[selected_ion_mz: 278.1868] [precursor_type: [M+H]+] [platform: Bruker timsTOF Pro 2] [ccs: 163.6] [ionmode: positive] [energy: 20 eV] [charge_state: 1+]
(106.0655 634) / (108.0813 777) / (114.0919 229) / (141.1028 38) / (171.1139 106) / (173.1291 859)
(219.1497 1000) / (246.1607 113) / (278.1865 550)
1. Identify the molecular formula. C15H23N3O2
2. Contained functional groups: amide, methoxy, tertiary amine, pyridine, pyrrolidine
3. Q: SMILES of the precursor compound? CNC(=O)C1(COC)CCCN1Cc1cccnc1C
